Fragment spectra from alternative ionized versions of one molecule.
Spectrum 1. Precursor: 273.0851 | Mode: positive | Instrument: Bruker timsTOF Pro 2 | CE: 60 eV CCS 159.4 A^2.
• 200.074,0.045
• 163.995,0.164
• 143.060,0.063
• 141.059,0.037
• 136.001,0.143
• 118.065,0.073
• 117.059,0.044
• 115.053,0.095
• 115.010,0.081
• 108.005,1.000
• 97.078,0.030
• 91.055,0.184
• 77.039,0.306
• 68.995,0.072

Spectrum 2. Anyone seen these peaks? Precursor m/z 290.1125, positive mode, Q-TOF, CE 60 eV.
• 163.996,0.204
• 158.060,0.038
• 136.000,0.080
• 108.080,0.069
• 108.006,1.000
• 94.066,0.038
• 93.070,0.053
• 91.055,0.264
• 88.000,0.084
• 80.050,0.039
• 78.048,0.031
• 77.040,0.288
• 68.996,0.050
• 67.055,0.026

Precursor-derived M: 289.1044 from 273.0851 as [M+H-NH3]+; 289.1052 from 290.1125 as [M+H]+.
Q: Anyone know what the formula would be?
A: C12H14F3N3O2
Q: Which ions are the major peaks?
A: from the [M+H]+ precursor, 163.996 C5HF3NO2+; 136.000 C4HF3NO+; 108.080 C7H10N+; 108.006 C3HF3N+; 93.070 C7H9+
Q: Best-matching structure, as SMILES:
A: NC1CC(NC(=O)c2coc(C(F)(F)F)n2)C12CCC2
